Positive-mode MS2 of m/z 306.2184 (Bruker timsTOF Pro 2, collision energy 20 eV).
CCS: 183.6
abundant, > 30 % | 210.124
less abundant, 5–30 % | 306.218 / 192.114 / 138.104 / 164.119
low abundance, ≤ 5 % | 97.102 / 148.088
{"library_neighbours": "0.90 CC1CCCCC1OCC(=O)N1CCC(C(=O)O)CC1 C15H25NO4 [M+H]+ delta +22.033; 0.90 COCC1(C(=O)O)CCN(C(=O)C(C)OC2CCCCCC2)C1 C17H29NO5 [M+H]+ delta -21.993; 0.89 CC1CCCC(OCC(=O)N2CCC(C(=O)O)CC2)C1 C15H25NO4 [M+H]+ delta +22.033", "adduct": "[M+H]+", "formula": "C17H27N3O2", "precursor_ion": "C17H28N3O2+", "groups": "amide, pyrazole", "smiles": "Cc1c(C2CC2)n[nH]c1NC(=O)C(C)OC1CCCC(C)C1"}
